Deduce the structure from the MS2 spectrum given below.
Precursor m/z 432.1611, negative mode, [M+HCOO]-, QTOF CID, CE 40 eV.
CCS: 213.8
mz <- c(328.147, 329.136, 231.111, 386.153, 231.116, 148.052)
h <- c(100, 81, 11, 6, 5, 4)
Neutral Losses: CH2O2 (formic acid from the adduct) to 386.153
Formula: C20H25N3O3S
Smiles: C1CN(Cc2cccs2)CCC1CNC(=O)c1ccc(OCC(N)=O)cc1
